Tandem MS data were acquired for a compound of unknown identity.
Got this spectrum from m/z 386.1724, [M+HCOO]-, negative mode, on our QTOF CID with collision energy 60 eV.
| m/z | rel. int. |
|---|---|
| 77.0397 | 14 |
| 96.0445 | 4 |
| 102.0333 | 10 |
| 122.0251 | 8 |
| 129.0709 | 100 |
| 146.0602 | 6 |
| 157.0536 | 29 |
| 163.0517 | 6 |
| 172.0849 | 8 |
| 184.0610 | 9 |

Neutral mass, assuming [M+HCOO]-: 386.1724 - 44.9982 = 341.1742 Da.
Elemental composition C19H23N3O3 (+0.7 ppm, RDBE 10), picked from 43 formulas within 10 ppm.
Proposed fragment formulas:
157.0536 C10H7NO-, loss of C10H17N2O4
129.0709 C10H9-, loss of C10H15N3O5
122.0251 C6H4NO2-, loss of C14H20N2O3
102.0333 C7H4N-, loss of C13H20N2O5
77.0397 C6H5-, loss of C14H19N3O5
Identity: 3-(5-cyclopropyl-3-methyl-1,2-oxazol-4-yl)-1-[(oxolan-2-yl)(phenyl)methyl]urea, C19H23N3O3, structure Cc1noc(C2CC2)c1NC(=O)NC(c1ccccc1)C1CCCO1.
